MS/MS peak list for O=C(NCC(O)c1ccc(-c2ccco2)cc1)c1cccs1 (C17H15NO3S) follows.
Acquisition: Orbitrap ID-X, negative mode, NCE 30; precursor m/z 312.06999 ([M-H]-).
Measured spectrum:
30-100% | 41.99798 [CNO-]	200.07063 [C12H10NO2-]
5-30% | 82.99542 [C4H3S-]	84.00849 [C3H2NO2-]	143.04945 [C10H7O-]	168.01155 [C7H6NO2S-]	187.03899	228.06517 [C13H10NO3-]
0-5% | 173.05969 [C11H9O2-]	312.06729 [C17H14NO3S-]
